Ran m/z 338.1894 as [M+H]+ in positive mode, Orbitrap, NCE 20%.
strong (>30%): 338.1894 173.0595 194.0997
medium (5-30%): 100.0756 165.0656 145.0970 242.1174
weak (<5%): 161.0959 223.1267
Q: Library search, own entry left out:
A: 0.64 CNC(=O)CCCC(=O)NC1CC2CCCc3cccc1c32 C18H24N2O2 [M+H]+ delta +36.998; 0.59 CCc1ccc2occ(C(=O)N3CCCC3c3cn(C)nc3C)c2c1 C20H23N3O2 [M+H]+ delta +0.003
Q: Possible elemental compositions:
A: C17H27N3O2S (-0.8 ppm), C15H29FNO4P (+0.9 ppm), C12H28ClN7S (+1.7 ppm), C18H28NO3P (+4.3 ppm); 14 CHNOPSFCl formulas within 5 ppm
Q: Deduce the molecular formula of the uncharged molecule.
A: C17H27N3O2S
Q: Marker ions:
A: 100.0756 = methylene-morpholinium
Q: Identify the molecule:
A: N-[2-(4-cyclohexyl-1,3-thiazol-2-yl)ethyl]-2-(morpholin-4-yl)acetamide
Q: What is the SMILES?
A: O=C(CN1CCOCC1)NCCc1nc(C2CCCCC2)cs1
